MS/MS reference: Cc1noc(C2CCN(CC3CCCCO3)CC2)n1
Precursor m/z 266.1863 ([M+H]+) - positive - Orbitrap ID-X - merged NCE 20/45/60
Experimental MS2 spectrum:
strong (>30%): 266.1862
medium (5-30%): 43.0178 69.0445 81.0696 96.0806 137.0709 180.1130 210.1488
